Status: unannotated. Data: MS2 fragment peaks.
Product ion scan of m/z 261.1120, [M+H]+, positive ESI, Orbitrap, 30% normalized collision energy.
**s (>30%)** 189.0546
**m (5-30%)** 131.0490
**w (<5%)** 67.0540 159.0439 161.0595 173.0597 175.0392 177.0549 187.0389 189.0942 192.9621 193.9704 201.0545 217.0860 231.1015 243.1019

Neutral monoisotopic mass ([M+H]+): 261.1120 - 1.0073 = 260.1047 Da
Candidates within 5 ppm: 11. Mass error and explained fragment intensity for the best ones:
C15H16O4 -0.5 ppm, 97%
C6H18FN4O4P -0.9 ppm, 97%
C9H17N4O3P +3.4 ppm, 86%
Fragment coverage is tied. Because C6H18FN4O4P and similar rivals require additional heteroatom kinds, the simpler C15H16O4 is chosen (-0.5 ppm; RDBE 8).
Key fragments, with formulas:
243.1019 C15H15O3+, loss of water (H2O)
189.0546 C11H9O3+, loss of C4H8O
159.0439 C10H7O2+, loss of C5H10O2
131.0490 C9H7O+, loss of C6H10O3
Fragment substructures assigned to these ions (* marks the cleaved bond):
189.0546 *Cc1c(OC)ccc2ccc(=O)oc12
159.0439 *Cc1c(*)ccc2ccc(=O)oc12
Thus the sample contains Isomeranzin (C15H16O4), drawn as COc1ccc2ccc(=O)oc2c1CC(=O)C(C)C.
Identify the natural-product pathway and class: Shikimates and Phenylpropanoids / Coumarins
